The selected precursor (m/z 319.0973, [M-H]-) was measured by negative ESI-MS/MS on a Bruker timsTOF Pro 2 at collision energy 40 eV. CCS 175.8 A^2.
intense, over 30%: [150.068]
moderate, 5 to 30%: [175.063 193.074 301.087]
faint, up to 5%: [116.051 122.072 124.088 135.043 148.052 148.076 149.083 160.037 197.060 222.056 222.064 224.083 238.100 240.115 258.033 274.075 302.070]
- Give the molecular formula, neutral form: C15H17ClN4O2
- What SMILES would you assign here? Cc1ccc(C(=O)Nc2c(C(C)C)n[nH]c2C(N)=O)c(Cl)c1
